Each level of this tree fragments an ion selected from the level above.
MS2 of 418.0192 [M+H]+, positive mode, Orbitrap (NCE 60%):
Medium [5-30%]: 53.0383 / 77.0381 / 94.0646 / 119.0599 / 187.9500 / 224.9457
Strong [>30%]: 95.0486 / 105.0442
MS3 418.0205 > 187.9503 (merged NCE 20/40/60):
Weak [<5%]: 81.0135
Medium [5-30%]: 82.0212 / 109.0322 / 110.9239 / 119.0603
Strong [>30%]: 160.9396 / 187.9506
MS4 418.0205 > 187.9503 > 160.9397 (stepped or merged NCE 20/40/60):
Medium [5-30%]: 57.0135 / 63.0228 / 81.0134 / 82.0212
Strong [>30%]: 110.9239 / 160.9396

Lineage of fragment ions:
C18H14BrFN3O3+ -(C12H10N2O3)-> C6H4BrFN+ -(CHN)-> C5H3BrF+
FORMULA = C18H13BrFN3O3
SMILES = COc1cc(=O)n(-c2ccccc2)nc1C(=O)Nc1ccc(Br)cc1F
